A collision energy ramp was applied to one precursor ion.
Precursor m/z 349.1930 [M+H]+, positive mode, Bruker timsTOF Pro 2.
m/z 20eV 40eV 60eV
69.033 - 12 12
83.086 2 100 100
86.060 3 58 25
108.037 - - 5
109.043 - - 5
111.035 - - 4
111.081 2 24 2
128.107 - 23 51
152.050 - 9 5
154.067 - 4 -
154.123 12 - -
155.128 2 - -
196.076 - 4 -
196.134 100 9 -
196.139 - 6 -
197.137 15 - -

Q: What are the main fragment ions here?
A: 154.123 C9H16NO+, 128.107 C7H14NO+, 111.081 C7H11O+, 86.060 C4H8NO+, 83.086 C6H11+, 69.033 C4H5O+
Q: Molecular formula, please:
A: C19H25FN2O3
Q: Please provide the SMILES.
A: c1cc(F)cc2c1OCCN2C(=O)CC(C)NC(=O)C1CCCCC1
Q: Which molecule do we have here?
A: N-[4-(6-fluoro-3,4-dihydro-2H-1,4-benzoxazin-4-yl)-4-oxobutan-2-yl]cyclohexanecarboxamide
